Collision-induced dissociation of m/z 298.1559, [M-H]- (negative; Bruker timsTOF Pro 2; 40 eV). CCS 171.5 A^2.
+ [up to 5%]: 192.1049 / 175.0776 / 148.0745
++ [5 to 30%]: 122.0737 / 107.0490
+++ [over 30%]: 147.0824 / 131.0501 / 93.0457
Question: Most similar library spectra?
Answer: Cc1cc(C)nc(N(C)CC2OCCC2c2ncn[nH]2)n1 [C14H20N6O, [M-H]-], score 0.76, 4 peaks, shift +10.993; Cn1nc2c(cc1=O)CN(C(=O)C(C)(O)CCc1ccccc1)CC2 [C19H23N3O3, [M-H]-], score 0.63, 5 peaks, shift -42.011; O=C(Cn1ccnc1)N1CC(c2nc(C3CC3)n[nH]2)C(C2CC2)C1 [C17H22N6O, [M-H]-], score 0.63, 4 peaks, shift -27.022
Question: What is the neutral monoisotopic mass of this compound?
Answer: 299.1634
Question: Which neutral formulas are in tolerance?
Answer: C17H21N3O2 (-0.7 ppm), C10H21N9S (-3.0 ppm), C10H18FN9O (+4.5 ppm); 22 CHNOPSFCl formulas within 10 ppm
Question: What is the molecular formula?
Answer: C17H21N3O2
Question: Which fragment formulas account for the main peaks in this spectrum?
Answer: 192.1049 C11H14NO2-, 175.0776 C11H11O2-, 147.0824 C10H11O-, 131.0501 C9H7O-, 122.0737 C6H8N3-, 93.0457 C5H5N2-
Question: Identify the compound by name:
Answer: 2-hydroxy-2-methyl-4-phenyl-1-{1H,4H,5H,6H,7H-pyrazolo[4,3-c]pyridin-5-yl}butan-1-one
Question: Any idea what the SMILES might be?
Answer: CC(O)(CCc1ccccc1)C(=O)N1CCc2[nH]ncc2C1
